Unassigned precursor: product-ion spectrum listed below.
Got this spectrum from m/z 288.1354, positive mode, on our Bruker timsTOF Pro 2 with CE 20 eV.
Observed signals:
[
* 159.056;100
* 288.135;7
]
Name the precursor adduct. [M+H]+
Predicted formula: C15H17N3O3
Annotated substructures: ester, amide, benzene ring, pyrrolidine, imidazole
Annotation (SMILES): Cn1cnc2cc(C(=O)OCC(=O)N3CCCC3)ccc21
